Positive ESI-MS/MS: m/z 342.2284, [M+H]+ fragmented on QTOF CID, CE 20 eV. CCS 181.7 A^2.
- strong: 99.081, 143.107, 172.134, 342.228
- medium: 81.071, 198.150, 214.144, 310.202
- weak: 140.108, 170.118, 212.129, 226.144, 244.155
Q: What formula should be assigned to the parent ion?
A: C18H32NO5+
Q: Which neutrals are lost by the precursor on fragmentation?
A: CH4O (methanol) to 310.202
Q: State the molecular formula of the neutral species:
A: C18H31NO5
Q: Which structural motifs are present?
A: amide, methoxy, morpholine
Q: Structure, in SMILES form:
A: COC1CCC2OCCN(C(=O)C(C)OCC3CCCCO3)C2C1
